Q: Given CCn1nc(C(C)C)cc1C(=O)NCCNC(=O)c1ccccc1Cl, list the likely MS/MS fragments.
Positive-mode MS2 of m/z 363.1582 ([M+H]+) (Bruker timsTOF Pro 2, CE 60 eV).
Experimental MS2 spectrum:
75.0226: 0.02
94.0527: 0.05
110.9998: 0.17
122.0477: 0.12
136.0873: 0.05
137.0712: 1.00
138.9949: 0.32
164.1189: 0.10
165.1028: 0.32
182.0370: 0.04
CCS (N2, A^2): 190.6
